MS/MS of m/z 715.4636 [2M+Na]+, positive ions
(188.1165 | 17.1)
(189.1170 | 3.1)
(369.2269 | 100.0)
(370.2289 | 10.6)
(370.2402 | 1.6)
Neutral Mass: 346.2369
Formula: C19H30N4O2
Fragments: 369.2269 C19H30N4NaO2+, 188.1165 C9H15N3Na+
Groups: urea; piperidine; pyrazole
Smiles: Cc1cnn(C2CCCN(C(=O)NC3CCCC34CCOCC4)C2)c1
Instrument: Bruker timsTOF Pro 2
Collision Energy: 60 eV
Ccs: 260.9
